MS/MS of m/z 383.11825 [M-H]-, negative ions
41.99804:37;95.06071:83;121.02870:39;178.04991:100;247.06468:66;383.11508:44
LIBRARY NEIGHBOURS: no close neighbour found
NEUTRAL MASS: 384.1256
FORMULA: C19H20N4O3S
FRAGMENTS: 247.06468 C11H11N4OS-; 41.99804 CNO-
GROUPS: ester, amide, methoxy, benzene ring, pyrazole, thiazole
SMILES: COC(=O)c1ccc(C(=O)NCCc2csc(-n3nc(C)cc3C)n2)cc1
INSTRUMENT: Orbitrap ID-X
COLLISION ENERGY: NCE 30
